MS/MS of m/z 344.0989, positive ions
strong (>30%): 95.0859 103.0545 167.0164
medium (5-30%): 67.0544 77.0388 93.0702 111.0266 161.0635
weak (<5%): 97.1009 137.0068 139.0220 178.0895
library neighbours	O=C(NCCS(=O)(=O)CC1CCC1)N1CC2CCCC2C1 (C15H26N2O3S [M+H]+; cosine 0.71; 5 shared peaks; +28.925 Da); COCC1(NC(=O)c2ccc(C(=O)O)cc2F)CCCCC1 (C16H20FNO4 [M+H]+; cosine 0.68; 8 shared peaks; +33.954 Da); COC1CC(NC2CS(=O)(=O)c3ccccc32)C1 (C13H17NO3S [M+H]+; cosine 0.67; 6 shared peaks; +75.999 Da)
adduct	[M+H]+
neutral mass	343.0912
formula	C15H21NO4S2
fragments	167.0164 C8H7O2S+, 103.0545 C8H7+, 95.0859 C7H11+
diagnostic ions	77.0388 = phenyl
smiles	CC(NC1CS(=O)(=O)c2ccccc21)C1CCS(=O)(=O)CC1
instrument	Bruker timsTOF Pro 2
collision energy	40 eV
ccs	173.2
